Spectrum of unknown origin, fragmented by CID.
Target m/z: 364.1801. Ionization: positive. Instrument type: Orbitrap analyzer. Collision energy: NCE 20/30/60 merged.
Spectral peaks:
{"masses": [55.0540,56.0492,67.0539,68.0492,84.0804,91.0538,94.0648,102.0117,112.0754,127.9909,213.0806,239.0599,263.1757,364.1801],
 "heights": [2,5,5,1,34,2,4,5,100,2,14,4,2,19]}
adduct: [M+H]+
formula: C17H25N5O2S
smiles: C(=O)(NCC1CC2CCC1C2)N1CCC(C(=O)Nc2nncs2)CC1
name: N1-({bicyclo[2.2.1]heptan-2-yl}methyl)-N4-(1,3,4-thiadiazol-2-yl)piperidine-1,4-dicarboxamide
